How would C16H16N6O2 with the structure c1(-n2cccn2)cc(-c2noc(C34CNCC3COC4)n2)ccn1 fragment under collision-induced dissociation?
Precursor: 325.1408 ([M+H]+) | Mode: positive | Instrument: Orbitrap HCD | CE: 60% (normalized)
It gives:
[(44.0494, 999) [C2H6N+] | (187.0617, 575) | (171.0667, 354) | (186.0776, 317) [C9H8N5+] | (117.0572, 176) | (136.0506, 96) [C6H6N3O+] | (282.0993, 95) [C14H12N5O2+] | (254.1040, 88) [C13H12N5O+]]
